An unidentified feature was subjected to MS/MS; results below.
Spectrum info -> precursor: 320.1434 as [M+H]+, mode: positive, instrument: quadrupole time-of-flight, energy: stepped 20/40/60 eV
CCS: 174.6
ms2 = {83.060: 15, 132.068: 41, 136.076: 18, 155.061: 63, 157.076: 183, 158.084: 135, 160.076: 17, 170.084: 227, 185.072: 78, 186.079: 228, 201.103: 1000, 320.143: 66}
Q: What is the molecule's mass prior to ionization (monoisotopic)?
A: 319.1354
Q: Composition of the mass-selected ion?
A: C16H22N3O2S+
Q: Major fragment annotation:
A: 201.103 C12H13N2O+, 186.079 C11H10N2O+, 185.072 C11H9N2O+, 170.084 C11H10N2+, 158.084 C10H10N2+, 157.076 C10H9N2+, 155.061 C10H7N2+
Q: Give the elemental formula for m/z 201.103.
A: C12H13N2O+
Q: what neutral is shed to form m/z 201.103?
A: C4H9NOS
Q: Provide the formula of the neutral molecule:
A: C16H21N3O2S
Q: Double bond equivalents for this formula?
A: 8
Q: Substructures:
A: amide; methoxy; thioether; benzene ring; imidazole
Q: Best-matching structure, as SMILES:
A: COc1ccc(C(NC(=O)CCSC)c2nccn2C)cc1
